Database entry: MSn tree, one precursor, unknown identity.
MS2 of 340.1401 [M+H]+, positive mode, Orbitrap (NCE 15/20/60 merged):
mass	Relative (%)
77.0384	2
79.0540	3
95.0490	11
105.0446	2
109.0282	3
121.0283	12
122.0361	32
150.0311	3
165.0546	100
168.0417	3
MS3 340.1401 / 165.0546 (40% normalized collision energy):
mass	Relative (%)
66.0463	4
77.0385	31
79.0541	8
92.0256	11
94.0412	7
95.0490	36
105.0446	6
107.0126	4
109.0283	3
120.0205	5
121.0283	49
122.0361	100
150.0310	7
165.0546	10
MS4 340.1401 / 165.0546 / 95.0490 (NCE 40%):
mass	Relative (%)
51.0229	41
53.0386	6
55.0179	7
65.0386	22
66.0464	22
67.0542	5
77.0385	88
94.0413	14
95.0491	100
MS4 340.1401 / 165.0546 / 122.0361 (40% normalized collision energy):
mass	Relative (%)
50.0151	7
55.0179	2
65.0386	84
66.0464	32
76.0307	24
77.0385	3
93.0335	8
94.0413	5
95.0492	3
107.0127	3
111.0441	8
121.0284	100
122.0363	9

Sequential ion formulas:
C17H18N5O3+, minus C8H9N5 gives C9H9O3+, minus C3H2O2 gives C6H7O+
C17H18N5O3+, minus C8H9N5 gives C9H9O3+, minus C2H3O gives C7H6O2+
What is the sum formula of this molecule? C17H17N5O3
Structure, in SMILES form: COc1cccc(C(=O)Nc2ccc(C)c(-n3cnnn3)c2)c1OC
